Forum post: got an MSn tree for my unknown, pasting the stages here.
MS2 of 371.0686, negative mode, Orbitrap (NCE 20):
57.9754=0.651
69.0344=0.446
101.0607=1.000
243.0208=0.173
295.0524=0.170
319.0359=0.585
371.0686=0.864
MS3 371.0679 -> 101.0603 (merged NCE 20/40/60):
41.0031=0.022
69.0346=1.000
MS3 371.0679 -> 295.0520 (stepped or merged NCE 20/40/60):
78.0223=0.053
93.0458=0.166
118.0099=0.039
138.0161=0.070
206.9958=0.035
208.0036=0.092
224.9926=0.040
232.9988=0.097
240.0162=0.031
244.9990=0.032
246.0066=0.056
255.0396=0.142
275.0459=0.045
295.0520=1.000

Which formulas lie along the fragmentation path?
C16H14F3N2O3S- -(C11H5F3N2OS)-> C5H9O2-
C16H14F3N2O3S- -(C2H4O3)-> C14H10F3N2S-
{"adduct": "[M-H]-", "formula": "C16H15F3N2O3S", "smiles": "CCC(C(=O)Nc1nc(-c2c(F)cc(F)cc2F)c(C)s1)C(=O)OC"}
